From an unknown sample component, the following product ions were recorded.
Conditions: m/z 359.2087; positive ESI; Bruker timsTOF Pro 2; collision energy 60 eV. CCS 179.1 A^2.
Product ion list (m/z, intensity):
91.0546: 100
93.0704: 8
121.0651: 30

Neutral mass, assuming [M+H]+: 359.2087 - 1.0073 = 358.2014 Da.
Of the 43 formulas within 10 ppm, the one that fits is C19H26N4O3 (+2.6 ppm, RDBE 9).
Working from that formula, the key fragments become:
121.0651 C8H9O+, loss of C11H18N4O2
93.0704 C7H9+, loss of C12H18N4O3
91.0546 C7H7+, loss of C12H20N4O3; benzyl/tropylium
Structural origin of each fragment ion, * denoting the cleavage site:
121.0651 *Cc1ccccc1OC
93.0704 *Cc1ccccc1*
91.0546 *Cc1ccccc1*
Note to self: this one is c1(CN(Cc2nnc3n2CCOC3)CC2CCCO2)ccccc1OC, C19H26N4O3.
